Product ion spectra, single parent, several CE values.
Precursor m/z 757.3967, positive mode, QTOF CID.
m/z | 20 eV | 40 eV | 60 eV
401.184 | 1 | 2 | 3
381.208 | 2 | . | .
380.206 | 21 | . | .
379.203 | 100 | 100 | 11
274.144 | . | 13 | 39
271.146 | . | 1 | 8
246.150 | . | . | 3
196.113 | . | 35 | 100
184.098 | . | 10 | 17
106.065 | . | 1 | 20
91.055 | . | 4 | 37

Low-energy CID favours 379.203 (C23H27N2O3+), whereas high-energy CID favours 196.113 (C14H14N+).
Question: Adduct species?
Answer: [2M+H]+
Question: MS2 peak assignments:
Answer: 379.203 C23H27N2O3+, 274.144 C16H20NO3+, 196.113 C14H14N+, 184.098 C9H14NO3+, 106.065 C7H8N+, 91.055 C7H7+
Question: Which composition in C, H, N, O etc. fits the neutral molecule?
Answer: C23H26N2O3
Question: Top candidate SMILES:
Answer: O=C(C1CC(=O)N(c2ccccc2)C1)N1CCC(OCc2ccccc2)CC1
Question: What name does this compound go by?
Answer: 4-[4-(benzyloxy)piperidine-1-carbonyl]-1-phenylpyrrolidin-2-one
